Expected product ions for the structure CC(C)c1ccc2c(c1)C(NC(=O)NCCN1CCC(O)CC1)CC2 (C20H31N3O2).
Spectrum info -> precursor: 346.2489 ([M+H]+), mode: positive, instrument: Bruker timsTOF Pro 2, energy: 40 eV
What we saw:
87.055(939) [C3H7N2O+] | 99.056(36) [C4H7N2O+] | 102.092(32) [C5H12NO+] | 110.097(26) [C7H12N+] | 115.055(29) [C9H7+] | 117.071(693) [C9H9+] | 128.108(763) [C7H14NO+] | 145.134(294) [C7H17N2O+] | 153.103(211) [C8H13N2O+] | 159.118(999) [C12H15+] | 171.114(473) [C8H15N2O2+] | 188.140(27) [C8H18N3O2+]
Collision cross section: 192.6
